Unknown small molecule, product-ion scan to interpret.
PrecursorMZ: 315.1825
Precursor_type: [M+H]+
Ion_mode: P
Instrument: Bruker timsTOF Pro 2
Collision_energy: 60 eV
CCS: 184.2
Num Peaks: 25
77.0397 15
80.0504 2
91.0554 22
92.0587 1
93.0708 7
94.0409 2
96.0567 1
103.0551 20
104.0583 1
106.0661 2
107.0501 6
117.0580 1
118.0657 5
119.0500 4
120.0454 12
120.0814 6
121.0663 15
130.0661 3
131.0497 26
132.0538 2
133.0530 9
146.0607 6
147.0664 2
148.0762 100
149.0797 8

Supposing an [M+H]+ ion, M works out to 315.1825 - 1.0073 = 314.1752 Da.
Exam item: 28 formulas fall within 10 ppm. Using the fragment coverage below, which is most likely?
C14H23FN4O3 -0.6 ppm, 87%
C17H22N4O2 +3.0 ppm, 96%
C12H23ClN8 +5.7 ppm, 91%
C10H19FN10O +7.9 ppm, 96%
Candidate C17H22N4O2 preferred (+3.0 ppm, RDBE 9); candidates such as C10H19FN10O achieve the same coverage only with more heteroatom kinds.
Annotated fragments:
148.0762 C9H10NO+, loss of C8H13N3O
131.0497 C9H7O+, loss of C8H16N4O
121.0663 C8H9O+, loss of C9H14N4O
103.0551 C8H7+, loss of C9H16N4O2
91.0554 C7H7+, loss of C10H16N4O2; benzyl/tropylium
Assign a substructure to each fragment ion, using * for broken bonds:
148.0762 *C1NCCOc2ccccc21
121.0663 *CCOc1ccccc1*
The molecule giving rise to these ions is CC(C)Cn1cc(NC(=O)C2NCCOc3ccccc32)cn1 (C17H22N4O2).
